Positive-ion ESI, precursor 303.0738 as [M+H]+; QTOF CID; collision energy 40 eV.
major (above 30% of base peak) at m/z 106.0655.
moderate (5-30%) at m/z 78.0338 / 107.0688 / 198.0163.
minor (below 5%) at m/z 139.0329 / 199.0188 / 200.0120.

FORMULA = C14H14N4S2
GROUPS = thioether, pyridine, thiophene
SMILES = Cn1c(SCCc2ccccn2)nnc1-c1cccs1
